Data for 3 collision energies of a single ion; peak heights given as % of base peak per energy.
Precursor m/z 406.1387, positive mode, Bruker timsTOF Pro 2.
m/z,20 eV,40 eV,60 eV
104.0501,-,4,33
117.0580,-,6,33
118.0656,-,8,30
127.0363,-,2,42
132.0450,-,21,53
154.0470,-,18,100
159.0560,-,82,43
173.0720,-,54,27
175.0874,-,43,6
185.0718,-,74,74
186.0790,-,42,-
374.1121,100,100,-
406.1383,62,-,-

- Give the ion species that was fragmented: [M+H]+
- Which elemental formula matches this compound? C20H18F3N3O3
- Proposed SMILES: COCc1nc2cc(NC3CCN(c4ccccc4C(F)(F)F)C3=O)ccc2o1
